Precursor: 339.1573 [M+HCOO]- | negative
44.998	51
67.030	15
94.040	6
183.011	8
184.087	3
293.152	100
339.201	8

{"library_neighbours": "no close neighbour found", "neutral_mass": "294.1593", "candidate_formulas": "C16H18N6 (-0.7 ppm), C14H27ClO4 (-2.3 ppm), C13H19FN6O (-4.6 ppm), C13H24F2N2OS (+4.6 ppm); 12 CHNOPSFCl formulas within 5 ppm", "formula": "C16H18N6", "precursor_ion": "C17H19N6O2-", "groups": "benzene ring; pyrimidine", "name": "N-[(4-aminopyrimidin-2-yl)methyl]-6-(propan-2-yl)quinazolin-4-amine", "smiles": "CC(C)c1ccc2ncnc(NCc3nccc(N)n3)c2c1", "instrument": "Orbitrap ID-X", "collision_energy": "merged NCE 15/20/60"}
